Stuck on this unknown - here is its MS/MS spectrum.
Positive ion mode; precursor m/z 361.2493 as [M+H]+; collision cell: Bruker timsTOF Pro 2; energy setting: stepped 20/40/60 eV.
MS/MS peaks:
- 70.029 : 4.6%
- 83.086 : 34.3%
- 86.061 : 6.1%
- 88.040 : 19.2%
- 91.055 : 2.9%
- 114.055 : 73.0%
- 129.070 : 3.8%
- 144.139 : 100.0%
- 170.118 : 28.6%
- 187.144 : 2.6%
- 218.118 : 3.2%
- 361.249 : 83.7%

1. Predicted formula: C21H32N2O3
2. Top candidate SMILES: CC(C)CC1COCCN1C(=O)NCC1(c2ccccc2)CCOCC1
3. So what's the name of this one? (3S)-3-(2-methylpropyl)-N-[(4-phenyloxan-4-yl)methyl]morpholine-4-carboxamide
